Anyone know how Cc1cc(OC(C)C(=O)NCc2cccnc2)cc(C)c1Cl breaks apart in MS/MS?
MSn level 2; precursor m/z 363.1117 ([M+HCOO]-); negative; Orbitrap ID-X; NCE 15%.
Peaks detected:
DOMINANT (>30%)	44.998,317.106 [C17H18ClN2O2-]
INTERMEDIATE (5-30%)	245.084 [C14H14ClN2-]
MINOR (<5%)	73.029 [C3H5O2-]
